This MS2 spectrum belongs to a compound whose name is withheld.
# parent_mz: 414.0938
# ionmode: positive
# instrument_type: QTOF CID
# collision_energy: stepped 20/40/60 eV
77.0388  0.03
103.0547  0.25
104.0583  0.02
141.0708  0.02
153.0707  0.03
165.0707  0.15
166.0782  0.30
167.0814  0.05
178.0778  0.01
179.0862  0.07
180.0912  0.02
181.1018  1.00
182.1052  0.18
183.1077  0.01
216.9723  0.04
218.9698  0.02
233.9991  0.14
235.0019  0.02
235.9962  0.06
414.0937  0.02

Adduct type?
[M+H]+
Neutral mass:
413.0852
Formula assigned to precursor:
C22H21ClNO3S+
Assigned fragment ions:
233.9991 C8H9ClNO3S+, 216.9723 C8H6ClO3S+, 181.1018 C14H13+, 179.0862 C14H11+, 103.0547 C8H7+, 77.0388 C6H5+
Determine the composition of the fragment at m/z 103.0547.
C8H7+
Which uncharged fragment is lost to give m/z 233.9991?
C14H12
Diagnostic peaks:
77.0388 = phenyl
Molecular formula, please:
C22H20ClNO3S
Rings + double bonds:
13
Moieties:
amide; benzene ring; aryl chloride
Any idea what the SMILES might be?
CS(=O)(=O)c1ccc(Cl)c(C(=O)NC(Cc2ccccc2)c2ccccc2)c1
Compound:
2-chloro-N-(1,2-diphenylethyl)-5-methanesulfonylbenzamide
